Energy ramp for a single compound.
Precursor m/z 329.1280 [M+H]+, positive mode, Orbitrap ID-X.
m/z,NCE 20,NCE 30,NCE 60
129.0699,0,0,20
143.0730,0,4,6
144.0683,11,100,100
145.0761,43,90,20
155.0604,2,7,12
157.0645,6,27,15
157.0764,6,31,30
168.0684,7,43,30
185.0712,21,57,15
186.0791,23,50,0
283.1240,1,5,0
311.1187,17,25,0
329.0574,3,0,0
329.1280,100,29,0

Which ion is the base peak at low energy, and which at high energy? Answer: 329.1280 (C21H17N2O2+) and 144.0683 (C9H8N2+), respectively.
- From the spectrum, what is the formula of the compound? C21H16N2O2
- Which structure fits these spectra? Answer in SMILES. O=C(COc1cccc2ccccc12)Nc1cccc2cccnc12
